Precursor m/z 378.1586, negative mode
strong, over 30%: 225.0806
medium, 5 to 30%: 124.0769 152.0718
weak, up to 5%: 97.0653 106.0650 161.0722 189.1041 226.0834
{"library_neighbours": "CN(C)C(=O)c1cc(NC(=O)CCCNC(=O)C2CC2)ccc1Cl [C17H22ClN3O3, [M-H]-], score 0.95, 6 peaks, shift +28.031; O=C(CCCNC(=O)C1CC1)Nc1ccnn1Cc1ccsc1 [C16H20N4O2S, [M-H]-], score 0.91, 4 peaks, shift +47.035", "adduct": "[M-H]-", "candidate_formulas": "C19H26ClN3O3 (-1.0 ppm), C12H23ClFN9O2 (+3.0 ppm), C12H22F5N5O3 (+4.2 ppm), C20H24ClF2N3 (+8.4 ppm); 74 CHNOPSFCl formulas within 10 ppm", "formula": "C19H26ClN3O3", "precursor_ion": "C19H25ClN3O3-", "fragments": "225.0806 C11H14ClN2O-, 161.0722 C9H9N2O-, 152.0718 C8H10NO2-, 124.0769 C7H10NO-", "rdbe": "8", "smiles": "O=C(CCCNC(=O)C1CC1)Nc1ccc(Cl)c(CN2CCOCC2)c1", "instrument": "Bruker timsTOF Pro 2", "collision_energy": "40 eV", "ccs": "208.0"}
